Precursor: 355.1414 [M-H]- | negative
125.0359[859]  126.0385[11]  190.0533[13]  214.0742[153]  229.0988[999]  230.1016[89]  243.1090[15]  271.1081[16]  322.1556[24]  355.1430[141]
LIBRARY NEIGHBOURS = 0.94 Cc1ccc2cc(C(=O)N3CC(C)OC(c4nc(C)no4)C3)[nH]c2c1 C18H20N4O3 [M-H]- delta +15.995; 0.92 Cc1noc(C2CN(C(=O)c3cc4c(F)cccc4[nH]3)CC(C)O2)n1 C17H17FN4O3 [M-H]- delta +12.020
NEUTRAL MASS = 356.1485
CANDIDATE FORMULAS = C18H20N4O4 (+0.6 ppm), C15H24ClF3N2O2 (+2.3 ppm), C15H26F2O5S (+5.0 ppm), C10H25ClN8O2S (-6.4 ppm), C16H27F3OS2 (+8.8 ppm); 71 CHNOPSFCl formulas within 10 ppm
FORMULA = C18H20N4O4
PRECURSOR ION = C18H19N4O4-
FRAGMENTS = 229.0988 C13H13N2O2-, 214.0742 C12H10N2O2-, 125.0359 C5H5N2O2-
SMILES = COc1ccc2[nH]c(C(=O)N3CC(C)OC(c4nc(C)no4)C3)cc2c1
INSTRUMENT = Bruker timsTOF Pro 2
COLLISION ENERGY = 20 eV
CCS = 194.0
